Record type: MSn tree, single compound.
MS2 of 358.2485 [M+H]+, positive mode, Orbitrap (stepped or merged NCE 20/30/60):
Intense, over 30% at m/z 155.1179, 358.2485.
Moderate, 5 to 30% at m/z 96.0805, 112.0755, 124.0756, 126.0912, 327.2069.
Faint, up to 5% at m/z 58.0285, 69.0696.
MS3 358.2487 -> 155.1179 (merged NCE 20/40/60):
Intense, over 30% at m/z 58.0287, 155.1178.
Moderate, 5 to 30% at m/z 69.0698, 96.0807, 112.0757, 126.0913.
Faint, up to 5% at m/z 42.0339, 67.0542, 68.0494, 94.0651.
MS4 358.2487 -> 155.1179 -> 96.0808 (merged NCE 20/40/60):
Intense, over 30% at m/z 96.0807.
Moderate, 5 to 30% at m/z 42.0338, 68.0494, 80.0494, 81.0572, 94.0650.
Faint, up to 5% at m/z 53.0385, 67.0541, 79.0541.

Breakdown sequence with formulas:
C21H32N3O2+ -(C13H17NO)-> C8H15N2O+ -(C2H5NO)-> C6H10N+
formula: C21H31N3O2
smiles: CNC(=O)C1CCN(CC(=O)N2CCC(Cc3ccccc3)CC2)CC1
